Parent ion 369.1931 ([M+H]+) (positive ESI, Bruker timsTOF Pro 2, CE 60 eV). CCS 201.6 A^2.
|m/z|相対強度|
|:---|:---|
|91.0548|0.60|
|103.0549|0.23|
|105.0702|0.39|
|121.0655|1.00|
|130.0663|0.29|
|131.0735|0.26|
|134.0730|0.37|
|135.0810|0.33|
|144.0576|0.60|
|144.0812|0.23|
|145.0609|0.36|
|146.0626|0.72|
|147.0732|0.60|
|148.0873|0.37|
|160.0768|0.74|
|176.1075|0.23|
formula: C20H24N4O3
fragments: 160.0768 C10H10NO+; 146.0626 C9H8NO+; 144.0576 C8H6N3+; 121.0655 C8H9O+; 91.0548 C7H7+
groups: methoxy; tertiary amine; benzene ring; morpholine; pyrazole
smiles: COc1cccc(C2CN(Cc3cc(-c4cnn(C)c4C)no3)CCO2)c1
name: 4-{[3-(1,5-dimethyl-1H-pyrazol-4-yl)-1,2-oxazol-5-yl]methyl}-2-(3-methoxyphenyl)morpholine
